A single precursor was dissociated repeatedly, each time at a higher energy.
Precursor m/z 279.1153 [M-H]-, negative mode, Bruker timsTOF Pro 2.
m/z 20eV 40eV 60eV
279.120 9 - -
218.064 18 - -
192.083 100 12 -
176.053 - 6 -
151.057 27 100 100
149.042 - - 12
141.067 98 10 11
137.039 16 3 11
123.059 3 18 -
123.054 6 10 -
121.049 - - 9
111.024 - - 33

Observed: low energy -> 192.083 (C11H11FNO-) base peak; high energy -> 151.057 (C9H8FO-) base peak.
Fragments: 218.064 C12H9FNO2-, 192.083 C11H11FNO-, 151.057 C9H8FO-, 149.042 C9H6FO-, 137.039 C11H5-, 111.024 C9H3-
Formula: C14H17FN2O3
Smiles: Cc1c(C(C)NC(=O)NCCO)oc2ccc(F)cc12
Name: 1-[1-(5-fluoro-3-methyl-1-benzofuran-2-yl)ethyl]-3-(2-hydroxyethyl)urea
